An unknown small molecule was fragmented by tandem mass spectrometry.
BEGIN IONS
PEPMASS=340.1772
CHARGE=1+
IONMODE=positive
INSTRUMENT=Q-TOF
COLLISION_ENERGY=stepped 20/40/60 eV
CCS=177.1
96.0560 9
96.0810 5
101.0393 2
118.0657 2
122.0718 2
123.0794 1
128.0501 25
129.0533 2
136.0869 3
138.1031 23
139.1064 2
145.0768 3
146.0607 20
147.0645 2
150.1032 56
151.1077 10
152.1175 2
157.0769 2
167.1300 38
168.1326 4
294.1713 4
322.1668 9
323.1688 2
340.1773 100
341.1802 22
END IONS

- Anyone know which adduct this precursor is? [M+H]+
- Which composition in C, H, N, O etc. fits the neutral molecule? C18H21N5O2
- Structure, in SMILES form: O=C1CC(C(=O)NCc2nnc3n2CCCCC3)c2ccccc2N1
